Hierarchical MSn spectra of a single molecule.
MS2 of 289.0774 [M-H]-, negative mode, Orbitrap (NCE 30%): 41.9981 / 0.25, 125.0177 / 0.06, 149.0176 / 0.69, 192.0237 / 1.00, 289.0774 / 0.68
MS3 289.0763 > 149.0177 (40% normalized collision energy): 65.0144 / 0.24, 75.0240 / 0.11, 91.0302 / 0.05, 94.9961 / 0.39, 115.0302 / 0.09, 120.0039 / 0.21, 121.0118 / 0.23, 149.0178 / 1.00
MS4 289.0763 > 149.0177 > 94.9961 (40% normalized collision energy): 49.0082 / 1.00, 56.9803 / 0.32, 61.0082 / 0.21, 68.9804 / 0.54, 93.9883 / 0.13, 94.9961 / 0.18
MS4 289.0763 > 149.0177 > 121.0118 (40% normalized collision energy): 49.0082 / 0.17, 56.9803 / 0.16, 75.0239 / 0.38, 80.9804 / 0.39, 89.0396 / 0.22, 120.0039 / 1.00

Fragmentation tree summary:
C13H13N4O2S- -(C6H8N2O2)-> C7H5N2S- -(C2H2N2)-> C5H3S-
C13H13N4O2S- -(C6H8N2O2)-> C7H5N2S- -(N2)-> C7H5S-
1. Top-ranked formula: C13H14N4O2S
2. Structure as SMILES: NC(=O)C1CCN(C(=O)c2cc(-c3cccs3)[nH]n2)C1
